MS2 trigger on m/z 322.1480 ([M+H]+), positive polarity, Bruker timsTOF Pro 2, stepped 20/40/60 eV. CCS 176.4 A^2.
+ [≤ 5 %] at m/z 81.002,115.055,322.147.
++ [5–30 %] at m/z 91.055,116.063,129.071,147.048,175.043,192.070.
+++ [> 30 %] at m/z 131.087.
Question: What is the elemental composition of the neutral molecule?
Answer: C17H23NO3S
Question: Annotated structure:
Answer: CC1CC(NC(=O)CC2(CS(C)(=O)=O)CC2)c2ccccc21
